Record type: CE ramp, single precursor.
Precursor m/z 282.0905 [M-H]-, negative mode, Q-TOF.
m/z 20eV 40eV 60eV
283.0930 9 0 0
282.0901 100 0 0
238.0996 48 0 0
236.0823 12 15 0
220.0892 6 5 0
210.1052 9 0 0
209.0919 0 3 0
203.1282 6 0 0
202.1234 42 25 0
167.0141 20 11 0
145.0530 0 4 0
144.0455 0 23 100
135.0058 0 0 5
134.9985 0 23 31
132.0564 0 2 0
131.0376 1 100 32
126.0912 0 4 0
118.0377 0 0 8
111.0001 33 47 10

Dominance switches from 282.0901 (C14H17ClNO3-) to 144.0455 (C9H6NO-) across the collision energy range.
For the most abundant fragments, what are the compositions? 238.0996 C13H17ClNO-; 236.0823 C13H15ClNO-; 202.1234 C13H16NO-; 144.0455 C9H6NO-; 131.0376 C8H5NO-; 111.0001 C6H4Cl-. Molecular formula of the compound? C14H18ClNO3. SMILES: CC(C)(C)CN(CC(=O)O)C(=O)c1cccc(Cl)c1.
